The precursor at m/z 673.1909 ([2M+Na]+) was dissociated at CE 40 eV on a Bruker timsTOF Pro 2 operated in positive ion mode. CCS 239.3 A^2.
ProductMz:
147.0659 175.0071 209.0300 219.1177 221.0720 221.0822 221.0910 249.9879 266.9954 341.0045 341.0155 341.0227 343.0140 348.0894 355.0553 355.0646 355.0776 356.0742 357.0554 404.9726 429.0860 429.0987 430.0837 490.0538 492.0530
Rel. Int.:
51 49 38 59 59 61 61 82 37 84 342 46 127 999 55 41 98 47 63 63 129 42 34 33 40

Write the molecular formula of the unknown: C16H15N5OS
Give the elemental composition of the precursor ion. C32H30N10NaO2S2+
Connectivity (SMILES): CC(Sc1ncnc2[nH]cnc12)C(=O)N1CCc2ccccc21
